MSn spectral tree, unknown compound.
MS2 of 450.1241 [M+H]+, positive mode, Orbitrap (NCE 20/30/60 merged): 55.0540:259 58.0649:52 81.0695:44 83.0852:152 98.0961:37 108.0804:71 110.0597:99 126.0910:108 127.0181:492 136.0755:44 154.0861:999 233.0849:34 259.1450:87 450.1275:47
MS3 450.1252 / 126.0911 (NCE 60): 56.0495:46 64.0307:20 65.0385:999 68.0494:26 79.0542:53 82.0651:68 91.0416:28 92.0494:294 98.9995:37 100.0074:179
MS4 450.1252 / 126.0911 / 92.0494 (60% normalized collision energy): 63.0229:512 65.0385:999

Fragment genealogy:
C21H25ClN3O4S+, minus C14H13ClN2O3S gives C7H12NO+, minus CH6O gives C6H6N+
{"formula": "C21H24ClN3O4S", "smiles": "CCC1CC(C(=O)Nc2ccc(C)c(S(=O)(=O)Nc3ccc(Cl)cc3)c2)CC(=O)N1"}
